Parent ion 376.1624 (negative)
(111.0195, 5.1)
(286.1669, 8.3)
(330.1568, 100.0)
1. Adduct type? [M+HCOO]-
2. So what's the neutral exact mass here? 331.1644
3. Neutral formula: C16H21N5O3
4. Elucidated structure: CCCc1cc(C(=O)N2CCC(n3cc(C(=O)O)cn3)CC2)n[nH]1
5. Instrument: Orbitrap ID-X
6. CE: NCE 20%
